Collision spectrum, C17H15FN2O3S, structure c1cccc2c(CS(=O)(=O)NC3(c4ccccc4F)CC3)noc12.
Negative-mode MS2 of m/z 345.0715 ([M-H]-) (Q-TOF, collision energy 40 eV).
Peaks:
63.9621 98 O2S-
93.0341 71
106.0417 67
115.0570 41
118.0300 76 C7H4NO-
131.0478 49
141.0462 153
143.0607 143
143.0644 46
160.0425 48
161.0526 999
176.0170 71 C9H6NOS-
CCS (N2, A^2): 174.2
